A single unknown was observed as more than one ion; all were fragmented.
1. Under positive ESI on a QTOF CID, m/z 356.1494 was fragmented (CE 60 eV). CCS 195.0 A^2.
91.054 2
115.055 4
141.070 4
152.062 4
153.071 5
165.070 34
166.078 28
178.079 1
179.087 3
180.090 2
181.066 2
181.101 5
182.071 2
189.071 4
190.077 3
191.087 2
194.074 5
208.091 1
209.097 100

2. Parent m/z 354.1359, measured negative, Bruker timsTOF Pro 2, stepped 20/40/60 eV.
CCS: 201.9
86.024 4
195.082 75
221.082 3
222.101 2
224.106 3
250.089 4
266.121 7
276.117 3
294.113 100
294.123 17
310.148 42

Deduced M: 355.1421 from 356.1494 as [M+H]+, 355.1432 from 354.1359 as [M-H]-.
{"formula": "C20H21NO5", "fragments": "from the [M+H]+ precursor, 209.097 C15H13O+; 194.074 C14H10O+; 181.101 C14H13+; 166.078 C13H10+; 165.070 C13H9+", "smiles": "COC(C)(C(=O)O)C(=O)NCc1ccc(-c2ccc3c(c2)CCO3)cc1"}
